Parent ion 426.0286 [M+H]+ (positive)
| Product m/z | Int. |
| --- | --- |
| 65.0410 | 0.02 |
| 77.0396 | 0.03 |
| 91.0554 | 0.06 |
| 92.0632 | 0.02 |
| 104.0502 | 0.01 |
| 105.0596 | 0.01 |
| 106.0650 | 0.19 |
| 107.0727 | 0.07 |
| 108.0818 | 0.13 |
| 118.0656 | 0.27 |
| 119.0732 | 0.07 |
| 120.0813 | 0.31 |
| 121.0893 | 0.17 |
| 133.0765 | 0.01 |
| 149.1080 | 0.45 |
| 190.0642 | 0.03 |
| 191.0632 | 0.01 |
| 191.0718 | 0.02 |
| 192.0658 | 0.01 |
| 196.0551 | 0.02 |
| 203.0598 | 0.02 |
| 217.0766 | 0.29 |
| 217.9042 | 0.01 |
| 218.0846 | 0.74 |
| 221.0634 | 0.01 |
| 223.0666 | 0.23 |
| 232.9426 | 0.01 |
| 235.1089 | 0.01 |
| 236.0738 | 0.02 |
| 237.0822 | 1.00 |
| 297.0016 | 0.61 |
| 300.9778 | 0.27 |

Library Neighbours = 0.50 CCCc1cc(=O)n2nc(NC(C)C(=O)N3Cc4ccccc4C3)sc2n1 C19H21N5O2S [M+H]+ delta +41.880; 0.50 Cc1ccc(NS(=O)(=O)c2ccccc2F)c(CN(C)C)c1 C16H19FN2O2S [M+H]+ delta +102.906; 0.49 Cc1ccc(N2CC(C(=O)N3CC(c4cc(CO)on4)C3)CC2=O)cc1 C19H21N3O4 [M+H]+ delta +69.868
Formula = C17H17BrFN3O2S
Fragments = 120.0813 C8H10N+; 119.0732 C8H9N+; 118.0656 C8H8N+; 107.0727 C7H9N+; 106.0650 C7H8N+
Groups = tertiary amine; aniline nitrogen; nitrile; sulfonamide; benzene ring; aryl fluoride; aryl bromide
Smiles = Cc1ccc(NS(=O)(=O)c2cc(Br)c(C#N)cc2F)c(CN(C)C)c1
Name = 5-bromo-4-cyano-N-{2-[(dimethylamino)methyl]-4-methylphenyl}-2-fluorobenzene-1-sulfonamide
Instrument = Bruker timsTOF Pro 2
Collision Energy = 60 eV
Ccs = 187.4
